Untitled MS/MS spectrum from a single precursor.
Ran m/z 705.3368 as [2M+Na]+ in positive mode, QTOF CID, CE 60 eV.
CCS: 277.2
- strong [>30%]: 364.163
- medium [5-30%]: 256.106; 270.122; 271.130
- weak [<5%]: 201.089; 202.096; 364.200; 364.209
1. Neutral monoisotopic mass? 341.1739
2. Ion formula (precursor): C38H46N6NaO6+
3. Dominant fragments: 364.163 C19H23N3NaO3+; 270.122 C13H17N3NaO2+; 256.106 C12H15N3NaO2+; 202.096 C9H13N3NaO+
4. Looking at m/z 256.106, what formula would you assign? C12H15N3NaO2+
5. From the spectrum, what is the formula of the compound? C19H23N3O3
6. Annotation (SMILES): CCC(Oc1ccccc1)C(=O)Nc1ccc(N2CCOCC2)cn1
7. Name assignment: N-[5-(morpholin-4-yl)pyridin-2-yl]-2-phenoxybutanamide
